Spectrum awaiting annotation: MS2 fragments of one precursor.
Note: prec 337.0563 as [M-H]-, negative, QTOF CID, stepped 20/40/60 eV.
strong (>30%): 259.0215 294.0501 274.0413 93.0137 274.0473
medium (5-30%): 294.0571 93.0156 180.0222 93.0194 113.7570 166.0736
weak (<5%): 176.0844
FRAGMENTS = 294.0501 C15H11ClF2NO-; 274.0413 C15H10ClFNO-; 180.0222 C9H7ClNO-; 93.0137 C6H2F-
FORMULA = C16H13ClF2N2O2
GROUPS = amide; benzene ring; aryl fluoride; aryl chloride
SMILES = CC(NC(=O)c1ccc(F)cc1F)(C(N)=O)c1cccc(Cl)c1
